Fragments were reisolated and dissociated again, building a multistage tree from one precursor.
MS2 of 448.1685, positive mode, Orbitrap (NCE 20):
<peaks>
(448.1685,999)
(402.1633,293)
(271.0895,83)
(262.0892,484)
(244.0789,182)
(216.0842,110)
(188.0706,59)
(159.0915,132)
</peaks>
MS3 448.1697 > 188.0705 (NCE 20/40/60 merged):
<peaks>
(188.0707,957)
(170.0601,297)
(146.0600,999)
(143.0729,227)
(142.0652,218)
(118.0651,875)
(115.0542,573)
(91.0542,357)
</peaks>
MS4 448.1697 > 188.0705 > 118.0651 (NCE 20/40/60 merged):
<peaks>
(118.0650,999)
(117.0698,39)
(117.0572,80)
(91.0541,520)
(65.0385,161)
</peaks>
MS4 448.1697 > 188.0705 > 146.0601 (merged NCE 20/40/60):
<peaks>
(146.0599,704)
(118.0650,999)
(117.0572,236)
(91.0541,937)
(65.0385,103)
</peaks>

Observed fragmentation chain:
C25H26N3O3S+ -(C14H16N2OS)-> C11H10NO2+ -(C3H2O2)-> C8H8N+
C25H26N3O3S+ -(C14H16N2OS)-> C11H10NO2+ -(C2H2O)-> C9H8NO+
Q: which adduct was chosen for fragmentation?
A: [M+H]+
Q: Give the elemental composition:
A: C25H25N3O3S
Q: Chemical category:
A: Carboxylic acids and derivatives
Q: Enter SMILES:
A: CC(C)c1ccc(-c2nc(CC(=O)NC(Cc3c[nH]c4ccccc34)C(=O)O)cs2)cc1
